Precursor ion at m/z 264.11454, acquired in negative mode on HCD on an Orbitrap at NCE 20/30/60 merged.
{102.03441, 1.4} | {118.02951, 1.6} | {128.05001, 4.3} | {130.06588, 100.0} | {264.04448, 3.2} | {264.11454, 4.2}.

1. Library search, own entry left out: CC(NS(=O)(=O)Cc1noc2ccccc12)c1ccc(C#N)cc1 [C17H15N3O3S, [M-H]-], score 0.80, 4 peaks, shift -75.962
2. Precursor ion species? [M-H]-
3. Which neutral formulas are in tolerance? C8H17ClFN7 (+0.1 ppm), C16H15N3O (+1.1 ppm), C8H16F5N3O (+1.7 ppm), C13H16FN3O2 (-3.2 ppm), C8H19N5O3S (+3.6 ppm)
4. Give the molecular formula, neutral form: C16H15N3O
5. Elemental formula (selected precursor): C16H14N3O-
6. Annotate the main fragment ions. 130.06588 C9H8N-, 128.05001 C9H6N-
7. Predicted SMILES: Cc1ccncc1NC(=O)C(C)c1cccc(C#N)c1
